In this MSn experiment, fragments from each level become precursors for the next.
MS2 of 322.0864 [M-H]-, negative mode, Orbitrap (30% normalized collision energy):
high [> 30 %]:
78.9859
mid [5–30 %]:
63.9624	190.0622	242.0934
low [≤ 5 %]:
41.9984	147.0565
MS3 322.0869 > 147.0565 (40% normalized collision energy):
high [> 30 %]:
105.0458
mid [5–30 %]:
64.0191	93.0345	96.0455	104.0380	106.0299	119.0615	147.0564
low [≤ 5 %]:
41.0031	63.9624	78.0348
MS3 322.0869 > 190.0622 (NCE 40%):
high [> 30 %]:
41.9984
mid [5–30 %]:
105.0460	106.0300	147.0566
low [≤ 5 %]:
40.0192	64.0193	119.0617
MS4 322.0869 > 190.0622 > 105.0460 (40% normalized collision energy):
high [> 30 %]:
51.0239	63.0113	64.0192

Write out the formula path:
C14H16N3O4S- -(C6H9NO3S)-> C8H7N2O-
C14H16N3O4S- -(C5H8O2S)-> C9H8N3O2- -(C3H3NO2)-> C6H5N2-
What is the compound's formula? C14H17N3O4S. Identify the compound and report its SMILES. c1cc(C)oc1-c1cc(C(=O)N2CCC(S(C)(=O)=O)C2)n[nH]1.
